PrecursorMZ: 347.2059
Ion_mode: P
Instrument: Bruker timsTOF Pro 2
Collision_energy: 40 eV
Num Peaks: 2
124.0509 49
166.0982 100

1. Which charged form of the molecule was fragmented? [M+H]+
2. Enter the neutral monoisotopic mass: 346.1980
3. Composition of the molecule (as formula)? C16H25F3N4O
4. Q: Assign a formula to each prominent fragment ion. 166.0982 C8H12N3O+, 124.0509 C5H6N3O+
5. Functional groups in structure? urea; pyrazole; trifluoromethyl
6. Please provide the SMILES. CC(C)c1nn(C)cc1NC(=O)N(C)C1CCCCC1C(F)(F)F
